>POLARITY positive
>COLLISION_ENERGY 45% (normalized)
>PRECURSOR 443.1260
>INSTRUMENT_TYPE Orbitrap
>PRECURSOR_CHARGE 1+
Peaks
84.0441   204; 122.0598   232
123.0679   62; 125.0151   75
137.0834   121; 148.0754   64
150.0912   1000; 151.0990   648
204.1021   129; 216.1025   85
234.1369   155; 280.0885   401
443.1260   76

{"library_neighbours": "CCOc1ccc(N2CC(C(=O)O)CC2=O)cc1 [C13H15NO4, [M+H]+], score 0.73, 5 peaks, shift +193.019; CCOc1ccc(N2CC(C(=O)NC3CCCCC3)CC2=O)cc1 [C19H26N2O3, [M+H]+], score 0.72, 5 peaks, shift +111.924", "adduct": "[M+H]+", "formula": "C20H21F3N2O4S", "smiles": "CCOc1ccc(N2CC(CNS(=O)(=O)c3ccccc3C(F)(F)F)CC2=O)cc1"}
